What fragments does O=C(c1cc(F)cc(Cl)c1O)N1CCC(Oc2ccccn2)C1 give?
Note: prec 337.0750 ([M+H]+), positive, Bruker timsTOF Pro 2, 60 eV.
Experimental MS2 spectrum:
mz,intensity,formula
116.9908,100,C5H3ClF+
70.0654,70,C4H8N+
172.9808,67,C7H3ClFO2+
78.0341,45,C5H4N+
96.0450,42,
144.9862,11,C6H3ClFO+
